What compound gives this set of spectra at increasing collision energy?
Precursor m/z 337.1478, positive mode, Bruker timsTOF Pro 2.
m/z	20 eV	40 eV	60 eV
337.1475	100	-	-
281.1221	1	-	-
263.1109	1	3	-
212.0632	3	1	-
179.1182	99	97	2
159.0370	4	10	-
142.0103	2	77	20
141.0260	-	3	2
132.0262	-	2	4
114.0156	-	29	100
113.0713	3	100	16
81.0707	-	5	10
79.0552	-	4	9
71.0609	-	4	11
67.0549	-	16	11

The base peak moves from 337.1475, C16H19F2N4O2+, at the lowest energy to 114.0156, C5H2F2N+, at the highest.
How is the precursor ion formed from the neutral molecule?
[M+H]+
Exercise: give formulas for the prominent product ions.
179.1182 C10H15N2O+; 159.0370 C6H5F2N2O+; 142.0103 C6H2F2NO+; 114.0156 C5H2F2N+; 113.0713 C5H9N2O+; 71.0609 C3H7N2+; 67.0549 C5H7+
State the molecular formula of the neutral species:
C16H18F2N4O2
What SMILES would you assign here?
CCc1nnc(CC2CCC(NC(=O)c3ncc(F)cc3F)C2)o1
